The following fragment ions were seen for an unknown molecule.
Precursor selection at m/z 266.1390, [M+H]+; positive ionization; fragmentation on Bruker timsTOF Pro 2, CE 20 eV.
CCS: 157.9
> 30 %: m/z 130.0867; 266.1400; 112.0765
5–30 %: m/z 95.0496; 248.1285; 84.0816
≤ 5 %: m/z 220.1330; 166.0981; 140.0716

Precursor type [M+H]+; M(neutral) = 266.1390 - 1.0073 = 265.1317 Da.
Candidates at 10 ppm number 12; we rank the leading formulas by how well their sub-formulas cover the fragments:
C14H19NO4 +1.2 ppm, 100%
C7H16FN7O3 +7.0 ppm, 100%
C12H16FN5O -8.2 ppm, 99%
Result: C14H19NO4 (+1.2 ppm, RDBE 6). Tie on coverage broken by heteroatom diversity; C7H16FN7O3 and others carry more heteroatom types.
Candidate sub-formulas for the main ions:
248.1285 C14H18NO3+, loss of water (H2O)
220.1330 C13H18NO2+, loss of formic acid (or H2O + CO) (CH2O2)
130.0867 C6H12NO2+, loss of C8H8O2
112.0765 C6H10NO+, loss of C8H10O3
95.0496 C6H7O+, loss of C8H13NO3
84.0816 C5H10N+, loss of C9H10O4; tetrahydropyridinium (piperidine type)
Structural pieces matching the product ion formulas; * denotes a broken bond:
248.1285 *C(=O)C1CCCN(C(=O)CCc2ccc(C)o2)C1
220.1330 *C1CCCN(C(=O)CCc2ccc(C)o2)C1
130.0867 *N1CCCC(C(=O)O)C1
95.0496 *Cc1ccc(C)o1
Best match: Cc1ccc(CCC(=O)N2CCCC(C(=O)O)C2)o1 [C14H19NO4]
